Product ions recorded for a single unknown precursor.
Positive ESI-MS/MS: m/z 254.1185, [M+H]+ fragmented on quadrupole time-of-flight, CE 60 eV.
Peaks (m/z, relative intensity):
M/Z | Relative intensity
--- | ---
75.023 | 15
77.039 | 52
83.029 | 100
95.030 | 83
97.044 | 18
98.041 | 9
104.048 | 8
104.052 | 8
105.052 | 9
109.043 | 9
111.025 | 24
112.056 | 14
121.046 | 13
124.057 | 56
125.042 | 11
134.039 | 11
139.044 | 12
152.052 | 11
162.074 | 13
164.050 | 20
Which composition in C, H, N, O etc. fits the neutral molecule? C13H16FNO3. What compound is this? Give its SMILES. COCC(=O)Nc1ccc(F)cc1OCC1CC1.
